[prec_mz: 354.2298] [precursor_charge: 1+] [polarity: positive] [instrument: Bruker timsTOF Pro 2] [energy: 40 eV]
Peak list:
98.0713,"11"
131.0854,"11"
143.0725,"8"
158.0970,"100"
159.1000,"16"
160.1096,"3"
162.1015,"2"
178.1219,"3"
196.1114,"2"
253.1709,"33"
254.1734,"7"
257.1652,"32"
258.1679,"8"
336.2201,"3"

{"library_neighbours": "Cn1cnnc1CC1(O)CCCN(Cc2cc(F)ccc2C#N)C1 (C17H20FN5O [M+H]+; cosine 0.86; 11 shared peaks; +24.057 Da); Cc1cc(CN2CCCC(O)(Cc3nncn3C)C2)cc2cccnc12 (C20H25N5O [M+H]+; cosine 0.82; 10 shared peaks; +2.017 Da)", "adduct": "[M+H]+", "candidate_formulas": "C17H36FNOS2 (+0.8 ppm), C12H29ClFN9 (+1.9 ppm), C20H27N5O (+2.7 ppm); 21 CHNOPSFCl formulas within 10 ppm", "formula": "C20H27N5O", "neutral_losses": "H2O (water) to 336.2201", "smiles": "Cn1cnnc1CC1(O)CCCN(Cc2ccccc2C(C)(C)C#N)C1"}
